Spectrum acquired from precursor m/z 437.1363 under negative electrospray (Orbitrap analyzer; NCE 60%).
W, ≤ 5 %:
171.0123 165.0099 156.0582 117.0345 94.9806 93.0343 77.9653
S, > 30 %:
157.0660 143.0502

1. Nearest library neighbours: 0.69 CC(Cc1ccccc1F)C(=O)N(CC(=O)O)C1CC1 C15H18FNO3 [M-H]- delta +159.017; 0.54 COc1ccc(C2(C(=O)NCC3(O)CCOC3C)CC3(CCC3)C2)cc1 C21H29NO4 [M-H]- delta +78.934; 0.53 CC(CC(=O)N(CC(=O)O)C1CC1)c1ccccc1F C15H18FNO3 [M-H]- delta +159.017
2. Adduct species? [M-H]-
3. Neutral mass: 438.1443
4. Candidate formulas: C26H21F3O3 (-1.6 ppm), C22H27ClO7 (-2.2 ppm), C18H32Cl2N4S2 (-2.2 ppm); 130 CHNOPSFCl formulas within 5 ppm
5. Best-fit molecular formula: C26H21F3O3
6. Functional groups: carboxylic acid; benzene ring; trifluoromethyl; alkyne
7. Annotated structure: CC#CC(CC(=O)O)c1ccc(OCc2cccc(-c3ccc(C(F)(F)F)cc3)c2)cc1
